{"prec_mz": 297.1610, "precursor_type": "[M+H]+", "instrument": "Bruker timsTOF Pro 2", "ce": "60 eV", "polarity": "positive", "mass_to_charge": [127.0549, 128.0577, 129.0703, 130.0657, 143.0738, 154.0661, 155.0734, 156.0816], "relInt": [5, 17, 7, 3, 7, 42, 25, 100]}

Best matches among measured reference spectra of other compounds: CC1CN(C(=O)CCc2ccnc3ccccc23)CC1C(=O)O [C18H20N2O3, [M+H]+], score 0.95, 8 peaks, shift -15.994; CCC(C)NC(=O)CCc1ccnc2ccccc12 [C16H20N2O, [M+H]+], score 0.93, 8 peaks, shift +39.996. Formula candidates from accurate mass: C9H22FN6O2P (+3.8 ppm), C18H20N2O2 (+4.2 ppm), C13H18F2N6 (-8.0 ppm); 25 CHNOPSFCl formulas within 10 ppm. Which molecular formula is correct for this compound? C18H20N2O2. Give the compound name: 1-(3-cyclopropyl-3-hydroxyazetidin-1-yl)-3-(quinolin-4-yl)propan-1-one. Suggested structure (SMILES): O=C(CCc1ccnc2ccccc12)N1CC(O)(C2CC2)C1.
